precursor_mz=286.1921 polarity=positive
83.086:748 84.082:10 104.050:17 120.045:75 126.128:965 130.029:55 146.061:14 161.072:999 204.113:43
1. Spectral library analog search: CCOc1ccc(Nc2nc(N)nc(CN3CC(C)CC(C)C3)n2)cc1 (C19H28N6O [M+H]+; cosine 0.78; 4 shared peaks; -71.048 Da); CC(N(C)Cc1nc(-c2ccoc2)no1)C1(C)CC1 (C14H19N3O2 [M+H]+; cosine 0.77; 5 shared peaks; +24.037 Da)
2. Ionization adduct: [M+H]+
3. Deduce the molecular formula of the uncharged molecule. C17H23N3O
4. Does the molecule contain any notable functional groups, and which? tertiary amine; benzene ring; pyrimidine
5. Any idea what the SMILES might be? CC(C1CCC1)N(C)Cc1nc2ccccc2c(=O)n1C
6. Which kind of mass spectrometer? Bruker timsTOF Pro 2
7. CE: 40 eV
8. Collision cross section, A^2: 170.8
